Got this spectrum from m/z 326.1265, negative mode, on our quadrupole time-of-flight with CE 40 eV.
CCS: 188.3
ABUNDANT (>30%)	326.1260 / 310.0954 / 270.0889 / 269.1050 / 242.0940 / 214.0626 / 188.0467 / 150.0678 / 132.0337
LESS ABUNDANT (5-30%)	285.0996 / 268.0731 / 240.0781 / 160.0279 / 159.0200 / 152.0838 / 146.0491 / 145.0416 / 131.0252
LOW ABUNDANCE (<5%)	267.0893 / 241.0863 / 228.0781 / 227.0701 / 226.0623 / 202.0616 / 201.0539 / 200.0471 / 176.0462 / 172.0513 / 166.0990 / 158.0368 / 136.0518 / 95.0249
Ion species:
[M-H]-
Elemental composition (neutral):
C16H17N5O3
Compound:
5-[4-(3-methyl-1,2,4-oxadiazol-5-yl)piperidine-1-carbonyl]-2,3-dihydro-1H-1,3-benzodiazol-2-one
Candidate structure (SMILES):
Cc1noc(C2CCN(C(=O)c3ccc4[nH]c(=O)[nH]c4c3)CC2)n1
